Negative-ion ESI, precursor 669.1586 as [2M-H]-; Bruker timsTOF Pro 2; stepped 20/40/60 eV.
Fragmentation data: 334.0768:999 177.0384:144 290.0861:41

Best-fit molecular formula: C16H17NO5S. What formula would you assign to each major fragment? 290.0861 C15H16NO3S-, 177.0384 C10H9OS-. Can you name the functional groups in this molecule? carboxylic acid, amide, methoxy, benzene ring, morpholine, thiophene. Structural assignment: COc1ccc2sc(C(=O)N3CCOC(C(=O)O)C3)c(C)c2c1.
